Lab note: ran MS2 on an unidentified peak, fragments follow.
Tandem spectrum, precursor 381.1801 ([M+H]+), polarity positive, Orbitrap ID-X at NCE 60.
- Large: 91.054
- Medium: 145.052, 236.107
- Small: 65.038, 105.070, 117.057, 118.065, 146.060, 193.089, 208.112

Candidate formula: C22H24N2O4
What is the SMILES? CC(C)C(NC(=O)Cn1ccc2cc(OCc3ccccc3)ccc21)C(=O)O
